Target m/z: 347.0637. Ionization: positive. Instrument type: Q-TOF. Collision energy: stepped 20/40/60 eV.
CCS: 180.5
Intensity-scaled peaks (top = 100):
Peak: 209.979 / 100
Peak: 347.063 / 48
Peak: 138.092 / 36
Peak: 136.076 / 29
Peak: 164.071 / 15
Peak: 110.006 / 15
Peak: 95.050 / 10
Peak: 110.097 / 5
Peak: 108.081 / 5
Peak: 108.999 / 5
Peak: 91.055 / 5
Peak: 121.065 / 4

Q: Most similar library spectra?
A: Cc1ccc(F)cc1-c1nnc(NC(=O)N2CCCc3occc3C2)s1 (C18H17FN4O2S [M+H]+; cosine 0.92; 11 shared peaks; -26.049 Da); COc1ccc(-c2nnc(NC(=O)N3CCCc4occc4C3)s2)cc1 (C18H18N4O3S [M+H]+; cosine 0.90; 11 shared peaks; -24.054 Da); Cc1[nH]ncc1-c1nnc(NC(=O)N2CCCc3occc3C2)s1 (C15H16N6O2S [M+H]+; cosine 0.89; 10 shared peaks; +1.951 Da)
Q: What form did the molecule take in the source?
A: [M+H]+
Q: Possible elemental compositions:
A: C15H14N4O2S2 (+1.8 ppm), C12H7FN8O4 (-2.9 ppm), C23H7FN2O (+6.3 ppm); 125 CHNOPSFCl formulas within 10 ppm
Q: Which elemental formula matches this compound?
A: C15H14N4O2S2
Q: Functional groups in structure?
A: urea, furan, thiophene
Q: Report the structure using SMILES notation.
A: O=C(Nc1nnc(-c2ccsc2)s1)N1CCCc2occc2C1
